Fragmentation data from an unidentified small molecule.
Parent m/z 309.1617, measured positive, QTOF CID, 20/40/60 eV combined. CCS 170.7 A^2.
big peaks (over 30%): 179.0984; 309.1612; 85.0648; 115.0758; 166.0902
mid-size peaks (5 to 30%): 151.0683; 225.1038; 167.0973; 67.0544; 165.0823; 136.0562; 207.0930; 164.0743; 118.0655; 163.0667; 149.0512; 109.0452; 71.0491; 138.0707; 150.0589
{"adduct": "[M+H]+", "precursor_ion": "C16H22FN2O3+", "fragments": "179.0984 C10H12FN2+, 166.0902 C9H11FN2+, 151.0683 C8H8FN2+, 115.0758 C6H11O2+, 85.0648 C5H9O+", "formula": "C16H21FN2O3", "smiles": "CN1CCN(C(=O)COCC2CCCO2)c2ccc(F)cc21"}
